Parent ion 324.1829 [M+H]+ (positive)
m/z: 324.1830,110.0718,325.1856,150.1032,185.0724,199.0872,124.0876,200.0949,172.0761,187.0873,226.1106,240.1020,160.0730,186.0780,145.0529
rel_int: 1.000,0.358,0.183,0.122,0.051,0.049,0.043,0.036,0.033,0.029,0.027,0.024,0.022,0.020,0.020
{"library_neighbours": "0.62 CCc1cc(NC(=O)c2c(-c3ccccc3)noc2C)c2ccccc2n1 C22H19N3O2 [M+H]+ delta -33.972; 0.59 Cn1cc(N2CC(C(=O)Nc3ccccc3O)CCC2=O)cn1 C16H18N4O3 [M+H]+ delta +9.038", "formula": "C18H21N5O", "fragments": "185.0724 C11H9N2O+; 150.1032 C8H12N3+; 110.0718 C5H8N3+", "rdbe": "11", "groups": "methoxy, benzene ring, pyridine, piperidine", "smiles": "COc1cccc2c(N3CCC(c4nncn4C)CC3)ccnc12", "name": "8-methoxy-4-[4-(4-methyl-4H-1,2,4-triazol-3-yl)piperidin-1-yl]quinoline", "instrument": "Bruker timsTOF Pro 2", "collision_energy": "stepped 20/40/60 eV", "ccs": "174.6"}
